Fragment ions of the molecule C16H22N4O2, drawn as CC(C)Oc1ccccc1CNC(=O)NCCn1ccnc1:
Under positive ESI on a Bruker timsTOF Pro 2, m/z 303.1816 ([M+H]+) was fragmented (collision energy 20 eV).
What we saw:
303.1818=107 C16H23N4O2+,
235.1446=1000 C13H19N2O2+,
149.0965=400 C10H13O+,
107.0494=124 C7H7O+
